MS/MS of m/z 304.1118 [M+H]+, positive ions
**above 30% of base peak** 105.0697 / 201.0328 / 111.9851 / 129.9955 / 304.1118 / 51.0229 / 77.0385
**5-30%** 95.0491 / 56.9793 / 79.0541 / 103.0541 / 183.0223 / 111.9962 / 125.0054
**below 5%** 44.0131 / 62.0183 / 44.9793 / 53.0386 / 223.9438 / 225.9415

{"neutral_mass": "303.1041", "candidate_formulas": "C15H14F5N (-0.4 ppm), C23H13N (-0.9 ppm), C15H17N3O2S (+1.2 ppm), C13H22NO3PS (-4.2 ppm), C14H22ClNO2S (-4.8 ppm); 22 CHNOPSFCl formulas within 5 ppm", "formula": "C15H17N3O2S", "diagnostic_ions": "77.0385 = phenyl", "smiles": "CCNC(=O)c1nc(C(=O)NCCc2ccccc2)cs1", "name": "N2-ETHYL-N4-(2-PHENYLETHYL)-1,3-THIAZOLE-2,4-DICARBOXAMIDE", "instrument": "Orbitrap ID-X, MSn scans merged into one pseudo-MS2", "collision_energy": "stepped or merged NCE 20/30/40/60"}
